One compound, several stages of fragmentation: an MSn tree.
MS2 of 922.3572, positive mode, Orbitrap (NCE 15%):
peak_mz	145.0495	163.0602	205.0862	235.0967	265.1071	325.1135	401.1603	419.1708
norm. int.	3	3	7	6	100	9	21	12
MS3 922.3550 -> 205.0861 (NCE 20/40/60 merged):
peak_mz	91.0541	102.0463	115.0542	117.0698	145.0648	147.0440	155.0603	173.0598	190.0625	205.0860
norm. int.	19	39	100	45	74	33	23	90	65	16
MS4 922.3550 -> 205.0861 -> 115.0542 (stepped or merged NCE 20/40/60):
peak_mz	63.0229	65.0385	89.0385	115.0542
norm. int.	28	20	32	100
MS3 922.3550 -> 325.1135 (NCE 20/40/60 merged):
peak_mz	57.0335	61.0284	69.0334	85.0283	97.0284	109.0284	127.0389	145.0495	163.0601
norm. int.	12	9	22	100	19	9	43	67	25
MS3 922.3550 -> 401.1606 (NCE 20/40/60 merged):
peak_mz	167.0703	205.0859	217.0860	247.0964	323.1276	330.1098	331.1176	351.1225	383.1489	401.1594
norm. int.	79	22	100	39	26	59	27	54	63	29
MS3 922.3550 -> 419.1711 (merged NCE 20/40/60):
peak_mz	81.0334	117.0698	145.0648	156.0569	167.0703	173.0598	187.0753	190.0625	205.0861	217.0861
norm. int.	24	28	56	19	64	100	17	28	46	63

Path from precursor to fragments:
C40H60NO23+ -(C28H39NO13)-> C12H21O10+
Determine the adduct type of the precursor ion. [M+NH4]+. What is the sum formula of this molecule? C40H56O23. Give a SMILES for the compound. COc1cc(C2OCC3C(c4cc(OC)c(OC5OC(COC6OC(CO)C(O)C(O)C6O)C(O)C(O)C5O)c(OC)c4)OCC23)cc(OC)c1OC1OC(CO)C(O)C(O)C1O.
